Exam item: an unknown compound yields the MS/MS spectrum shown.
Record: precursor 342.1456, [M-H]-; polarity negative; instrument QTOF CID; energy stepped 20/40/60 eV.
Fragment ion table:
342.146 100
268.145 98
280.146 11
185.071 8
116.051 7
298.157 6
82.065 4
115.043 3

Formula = C18H21N3O4
Groups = carboxylic acid, amide, tertiary amine, nitrile, benzene ring, piperazine
Smiles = N#CCc1cccc(C(=O)N2CCN(C3(C(=O)O)CCOC3)CC2)c1
